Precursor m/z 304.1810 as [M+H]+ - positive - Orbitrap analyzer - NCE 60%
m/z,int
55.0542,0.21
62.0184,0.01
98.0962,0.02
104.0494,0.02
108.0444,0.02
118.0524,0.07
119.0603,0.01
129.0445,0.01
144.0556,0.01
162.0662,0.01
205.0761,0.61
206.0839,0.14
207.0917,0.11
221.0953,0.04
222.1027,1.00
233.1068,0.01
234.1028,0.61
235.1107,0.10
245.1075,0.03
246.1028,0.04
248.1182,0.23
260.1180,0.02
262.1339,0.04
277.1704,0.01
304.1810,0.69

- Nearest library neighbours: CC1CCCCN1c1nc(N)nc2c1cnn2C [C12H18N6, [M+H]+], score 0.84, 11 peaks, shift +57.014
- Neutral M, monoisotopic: 303.1735
- Which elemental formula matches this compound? C20H21N3
- Major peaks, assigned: 248.1182 C16H14N3+; 235.1107 C15H13N3+; 234.1028 C15H12N3+; 222.1027 C14H12N3+; 207.0917 C14H11N2+; 206.0839 C14H10N2+; 205.0761 C14H9N2+; 55.0542 C4H7+
- In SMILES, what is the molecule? CC1CCCCN1c1nc(-c2ccccc2)nc2ccccc12
